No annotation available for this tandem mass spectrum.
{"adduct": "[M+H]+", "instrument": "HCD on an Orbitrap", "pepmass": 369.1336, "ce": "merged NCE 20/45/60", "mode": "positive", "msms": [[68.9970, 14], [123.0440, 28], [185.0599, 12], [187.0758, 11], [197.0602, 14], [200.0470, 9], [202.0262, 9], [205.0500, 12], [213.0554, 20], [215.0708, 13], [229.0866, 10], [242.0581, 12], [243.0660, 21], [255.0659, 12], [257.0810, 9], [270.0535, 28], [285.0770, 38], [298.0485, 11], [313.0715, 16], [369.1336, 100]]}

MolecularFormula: C21H20O6
Pathway, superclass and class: Shikimates and Phenylpropanoids / Coumarins / Simple coumarins
Resolved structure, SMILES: COc1c(CC=C(C)C)c(O)cc2oc(=O)c(-c3ccc(O)cc3O)cc12
Name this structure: Glycycoumarin
Associated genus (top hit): Glycyrrhiza
